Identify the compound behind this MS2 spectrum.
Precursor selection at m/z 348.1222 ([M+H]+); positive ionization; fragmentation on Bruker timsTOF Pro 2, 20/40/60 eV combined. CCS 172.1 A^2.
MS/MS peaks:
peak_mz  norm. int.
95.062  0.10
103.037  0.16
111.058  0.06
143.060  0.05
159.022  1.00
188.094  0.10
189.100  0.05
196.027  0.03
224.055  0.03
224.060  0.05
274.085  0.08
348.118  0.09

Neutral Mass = 347.1151
Precursor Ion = C13H22N3O6S+
Fragments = 274.085 C10H16N3O4S+; 224.060 C7H14NO5S+; 189.100 C8H15NO4+; 159.022 C5H7N2O2S+; 95.062 C5H7N2+
Neutral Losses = C3H6O2 (C3H6O2 (methyl acetate or propionic acid)) to 274.085
Formula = C13H21N3O6S
Rdbe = 5
Groups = ester; sulfonamide; pyrazole
Smiles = CCOC(=O)C(C(=O)OCC)N(C)S(=O)(=O)c1cnn(C)c1C
Name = 1,3-diethyl 2-(N-methyl-1,5-dimethyl-1H-pyrazole-4-sulfonamido)propanedioate
